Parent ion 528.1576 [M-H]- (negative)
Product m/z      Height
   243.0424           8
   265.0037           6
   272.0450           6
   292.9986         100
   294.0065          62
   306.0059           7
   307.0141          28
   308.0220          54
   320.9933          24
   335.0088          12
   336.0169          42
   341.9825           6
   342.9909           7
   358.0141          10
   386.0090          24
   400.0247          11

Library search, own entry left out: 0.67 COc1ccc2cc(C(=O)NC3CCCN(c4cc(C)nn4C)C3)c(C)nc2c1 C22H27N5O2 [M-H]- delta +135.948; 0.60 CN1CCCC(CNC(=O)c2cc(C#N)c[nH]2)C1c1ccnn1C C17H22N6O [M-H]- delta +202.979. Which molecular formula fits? C26H29Cl2N5O3. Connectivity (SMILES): COc1cc(Nc2c(C#N)cnc3cc(OCCCN4CCN(C)CC4)c(OC)cc23)c(Cl)cc1Cl. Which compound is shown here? Bosutinib. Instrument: Orbitrap ID-X. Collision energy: NCE 60%.
